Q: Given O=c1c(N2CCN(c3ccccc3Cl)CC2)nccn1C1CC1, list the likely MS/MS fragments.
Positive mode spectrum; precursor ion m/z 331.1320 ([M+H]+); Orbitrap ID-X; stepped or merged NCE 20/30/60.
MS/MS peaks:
Weak, 0-5%: m/z 150.1023 [C8H12N3+] 180.0575 [C10H11ClN+]
Medium, 5-30%: m/z 109.0631 [C5H7N3+] 118.0647 [C8H8N+] 119.0726 [C8H9N+] 136.0502 [C6H6N3O+] 137.0580 138.0658 [C6H8N3O+] 154.0415 [C8H9ClN+] 331.1322 [C17H20ClN4O+]
Strong, 30-100%: m/z 178.0975 [C9H12N3O+]
